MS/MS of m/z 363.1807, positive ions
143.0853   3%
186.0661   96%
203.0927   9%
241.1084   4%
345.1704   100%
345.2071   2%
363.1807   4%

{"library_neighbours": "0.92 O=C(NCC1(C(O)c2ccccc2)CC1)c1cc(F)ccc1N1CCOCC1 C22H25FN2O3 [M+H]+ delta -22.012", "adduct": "[M+H]+", "formula": "C21H22N4O2", "precursor_ion": "C21H23N4O2+", "groups": "amide, alcohol, benzene ring, pyridine, pyrazole", "smiles": "Cn1cc(C(=O)NCC2(C(O)c3ccccc3)CC2)c(-c2cccnc2)n1", "instrument": "Orbitrap ID-X", "collision_energy": "NCE 15"}
